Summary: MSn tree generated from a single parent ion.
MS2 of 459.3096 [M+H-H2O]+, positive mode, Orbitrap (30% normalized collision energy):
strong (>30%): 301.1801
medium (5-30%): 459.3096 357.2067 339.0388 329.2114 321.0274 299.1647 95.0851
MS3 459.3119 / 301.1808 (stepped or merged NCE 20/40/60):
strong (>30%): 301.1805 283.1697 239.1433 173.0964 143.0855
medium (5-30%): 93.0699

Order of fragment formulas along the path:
C28H43O5+, minus C9H18O2 gives C19H25O3+
Question: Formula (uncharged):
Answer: C28H44O6
Question: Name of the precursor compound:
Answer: Ergosta-7,24(28)-dien-6-one, 2,3,14,20,22-pentahydroxy-, (2beta,3beta,5beta,22R)-
Question: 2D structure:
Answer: C=C(CC(O)C(C)(O)C1CCC2(O)C3=CC(=O)C4CC(O)C(O)CC4(C)C3CCC12C)C(C)C
Question: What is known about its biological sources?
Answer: Polyporus umbellatus
